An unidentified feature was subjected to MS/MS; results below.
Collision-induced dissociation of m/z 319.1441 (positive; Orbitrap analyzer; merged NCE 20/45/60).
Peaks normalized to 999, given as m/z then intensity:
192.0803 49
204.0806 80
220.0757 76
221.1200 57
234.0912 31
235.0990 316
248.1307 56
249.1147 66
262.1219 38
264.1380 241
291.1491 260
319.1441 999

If [M+H]+ is correct, the neutral compound is 319.1441 - 1.0073 = 318.1368 Da.
Q: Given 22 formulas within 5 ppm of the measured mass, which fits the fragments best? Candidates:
C20H18N2O2 0.0 ppm, 100%
C12H19F5N2O2 +0.5 ppm, 96%
C10H16F2N8O2 +1.2 ppm, 100%
Parsimony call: C20H18N2O2 (0.0 ppm, RDBE 13) beats C10H16F2N8O2, which covers the fragments equally but needs more heteroatom kinds.
Peak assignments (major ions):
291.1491 C19H19N2O+, loss of carbon monoxide (CO)
248.1307 C17H16N2+, loss of C3H3O2
235.0990 C16H13NO+, loss of C4H6NO
220.0757 C15H10NO+, loss of C5H9NO
204.0806 C15H10N+, loss of C5H9NO2
This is N-cyclopropyl-2-(3-methoxyphenyl)quinoline-4-carboxamide (C20H18N2O2): COc1cccc(-c2cc(C(=O)NC3CC3)c3ccccc3n2)c1
